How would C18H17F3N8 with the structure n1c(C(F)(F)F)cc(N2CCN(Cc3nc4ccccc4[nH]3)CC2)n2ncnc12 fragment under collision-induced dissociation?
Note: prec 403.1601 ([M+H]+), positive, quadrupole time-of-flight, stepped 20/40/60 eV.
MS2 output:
(77.0387, 3) "C6H5+"; (82.0651, 2) "C5H8N+"; (104.0499, 7); (119.0612, 3) "C7H7N2+"; (131.0610, 93) "C8H7N2+"; (162.0281, 3); (201.0642, 2); (203.0543, 5); (204.0498, 4) "C6H5F3N5+"; (230.0658, 30) "C8H7F3N5+"; (256.0812, 18) "C10H9F3N5+"; (273.1074, 34) "C10H12F3N6+"; (285.1077, 30) "C11H12F3N6+"; (403.1609, 100) "C18H18F3N8+".
CCS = 199.7
